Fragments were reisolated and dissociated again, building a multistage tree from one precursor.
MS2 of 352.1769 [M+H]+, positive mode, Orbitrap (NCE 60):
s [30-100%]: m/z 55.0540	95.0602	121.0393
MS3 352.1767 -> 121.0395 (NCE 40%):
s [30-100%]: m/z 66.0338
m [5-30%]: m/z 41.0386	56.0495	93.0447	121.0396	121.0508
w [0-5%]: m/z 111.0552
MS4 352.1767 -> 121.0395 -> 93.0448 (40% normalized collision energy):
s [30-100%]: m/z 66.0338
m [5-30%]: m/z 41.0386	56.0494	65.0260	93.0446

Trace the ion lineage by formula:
C19H22N5O2+ -(C13H17N3O)-> C6H5N2O+ -(CO)-> C5H5N2+
- What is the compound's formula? C19H21N5O2
- Which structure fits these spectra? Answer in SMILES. Cc1ccc(-c2[nH]nc(NC(=O)c3ccc(NCC4CC4)nc3)c2C)o1
